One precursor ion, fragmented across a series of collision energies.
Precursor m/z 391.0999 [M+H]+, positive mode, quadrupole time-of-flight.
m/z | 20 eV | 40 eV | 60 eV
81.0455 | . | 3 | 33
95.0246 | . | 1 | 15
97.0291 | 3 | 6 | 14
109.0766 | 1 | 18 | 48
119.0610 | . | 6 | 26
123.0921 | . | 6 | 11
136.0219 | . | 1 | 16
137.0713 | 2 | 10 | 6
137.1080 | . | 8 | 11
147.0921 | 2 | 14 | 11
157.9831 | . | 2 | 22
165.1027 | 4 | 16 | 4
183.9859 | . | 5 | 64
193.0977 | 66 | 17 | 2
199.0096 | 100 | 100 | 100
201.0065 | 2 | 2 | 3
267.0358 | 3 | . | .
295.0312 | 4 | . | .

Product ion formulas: 199.0096 C8H8ClN2S+, 193.0977 C10H13N2O2+, 183.9859 C10H2NOS+, 165.1027 C9H13N2O+, 147.0921 C9H11N2+, 137.1080 C8H13N2+, 137.0713 C7H9N2O+, 136.0219 C7H6NS+
Which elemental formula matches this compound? C18H19ClN4O2S
Molecular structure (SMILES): CCn1cc(C2OCCC2C(=O)N(C)c2nc3c(Cl)cccc3s2)cn1
